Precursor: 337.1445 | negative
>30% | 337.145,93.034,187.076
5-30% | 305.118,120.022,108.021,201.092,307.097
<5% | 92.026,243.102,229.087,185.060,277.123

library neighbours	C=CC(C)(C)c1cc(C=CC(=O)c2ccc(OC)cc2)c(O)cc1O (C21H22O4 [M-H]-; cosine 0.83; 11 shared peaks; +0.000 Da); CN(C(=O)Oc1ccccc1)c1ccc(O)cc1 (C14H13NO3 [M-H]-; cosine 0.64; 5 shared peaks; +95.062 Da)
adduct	[M-H]-
candidate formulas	C21H22O4 (-0.1 ppm), C13H23F5O4 (+0.4 ppm), C9H23ClN10S (+0.4 ppm), C19H24F2OS (+0.5 ppm), C12H16F2N10 (-2.9 ppm); 27 CHNOPSFCl formulas within 5 ppm
formula	C21H22O4
neutral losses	CH4O (methanol) to 305.118
class	Phenylpropanoids and polyketides > Linear 1,3-diarylpropanoids
np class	Shikimates and Phenylpropanoids; Flavonoids; Chalcones
name	Licochalcone E
smiles	C=C(C)C(C)c1cc(C=CC(=O)c2ccc(O)cc2)c(OC)cc1O
instrument	Orbitrap ID-X
collision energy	merged NCE 20/45/60
